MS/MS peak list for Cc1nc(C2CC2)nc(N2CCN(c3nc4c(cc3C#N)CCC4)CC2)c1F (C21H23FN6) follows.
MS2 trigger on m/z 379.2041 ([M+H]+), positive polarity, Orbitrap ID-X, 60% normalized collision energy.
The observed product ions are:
strong (>30%): 167.0981 186.1027 194.1089 212.1184
medium (5-30%): 100.0557 127.0666 151.0667 153.0823 161.0711 165.0698 166.0903 174.1028 184.0871 185.1077 213.1139
weak (<5%): 101.0509 157.0770 195.0919 197.0949 210.1028
